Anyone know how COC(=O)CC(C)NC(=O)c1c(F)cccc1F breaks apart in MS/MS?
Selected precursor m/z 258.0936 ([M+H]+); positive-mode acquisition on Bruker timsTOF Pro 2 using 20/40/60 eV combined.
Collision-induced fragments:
69.0346	8
93.0137	2
113.0197	28
140.0299	2
141.0153	100
158.0422	31
184.0571	24
226.0689	6
